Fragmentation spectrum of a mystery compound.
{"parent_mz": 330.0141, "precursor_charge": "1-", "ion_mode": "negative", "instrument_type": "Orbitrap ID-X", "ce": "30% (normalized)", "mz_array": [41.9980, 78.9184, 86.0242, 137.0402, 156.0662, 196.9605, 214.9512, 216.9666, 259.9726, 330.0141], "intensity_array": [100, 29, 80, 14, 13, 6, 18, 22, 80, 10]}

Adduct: [M-H]-
Neutral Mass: 331.0219
Fragments: 259.9726 C9H8BrFNO2-; 216.9666 C8H7BrFO-; 214.9512 C8H5BrFO-; 196.9605 C8H6BrO-; 156.0662 C7H10NO3-; 86.0242 C3H4NO2-; 78.9184 Br-; 41.9980 CNO-
Diagnostic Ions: 78.9184 = bromide, 41.9980 = cyanate
Formula: C13H15BrFNO3
Rdbe: 6
Groups: amide; alcohol; benzene ring; aryl fluoride; aryl bromide
Smiles: CC(O)(C(=O)NC1CC(O)C1)c1ccc(F)c(Br)c1
